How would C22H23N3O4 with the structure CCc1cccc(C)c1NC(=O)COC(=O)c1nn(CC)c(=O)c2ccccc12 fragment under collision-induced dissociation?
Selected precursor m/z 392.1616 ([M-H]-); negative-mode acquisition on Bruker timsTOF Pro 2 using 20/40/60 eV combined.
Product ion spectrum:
over 30%: 102.0345 / 173.0719 / 217.0618
5 to 30%: 392.1637
CCS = 209.5
